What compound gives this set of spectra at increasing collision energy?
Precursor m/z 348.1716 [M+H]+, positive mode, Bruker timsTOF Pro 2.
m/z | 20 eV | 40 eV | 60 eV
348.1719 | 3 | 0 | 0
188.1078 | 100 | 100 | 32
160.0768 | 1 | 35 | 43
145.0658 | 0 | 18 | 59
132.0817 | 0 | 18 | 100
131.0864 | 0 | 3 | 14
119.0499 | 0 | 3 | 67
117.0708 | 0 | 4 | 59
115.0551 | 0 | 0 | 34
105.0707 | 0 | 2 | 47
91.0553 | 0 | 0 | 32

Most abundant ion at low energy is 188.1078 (C12H14NO+); at high energy it is 132.0817 (C9H10N+).
Main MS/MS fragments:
188.1078 C12H14NO+; 160.0768 C10H10NO+; 145.0658 C10H9O+; 132.0817 C9H10N+; 131.0864 C10H11+; 119.0499 C8H7O+; 117.0708 C9H9+; 115.0551 C9H7+
Empirical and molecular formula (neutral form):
C21H21N3O2
Resolved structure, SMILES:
Cc1ccc(-c2noc(CN3CCC4(C3)OCc3ccccc34)n2)cc1
